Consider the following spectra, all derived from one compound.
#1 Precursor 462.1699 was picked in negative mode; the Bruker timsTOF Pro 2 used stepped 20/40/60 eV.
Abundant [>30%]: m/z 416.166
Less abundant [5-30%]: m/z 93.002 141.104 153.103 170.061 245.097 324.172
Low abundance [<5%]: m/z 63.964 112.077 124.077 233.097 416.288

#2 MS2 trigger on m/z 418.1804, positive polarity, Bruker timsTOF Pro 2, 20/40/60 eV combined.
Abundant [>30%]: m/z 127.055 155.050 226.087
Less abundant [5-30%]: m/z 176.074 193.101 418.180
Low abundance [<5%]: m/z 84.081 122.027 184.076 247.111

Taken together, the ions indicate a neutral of 417.1717 from 462.1699 as [M+HCOO]-, 417.1731 from 418.1804 as [M+H]+.
formula: C21H27N3O4S
fragments: from the [M+HCOO]- precursor, 416.166 C21H26N3O4S-; 324.172 C19H22N3O2-; 170.061 C11H8NO-; 153.103 C8H13N2O-; 141.104 C7H13N2O-
smiles: CCS(=O)(=O)N1CCC(NC(=O)CCNC(=O)c2ccc3ccccc3c2)CC1
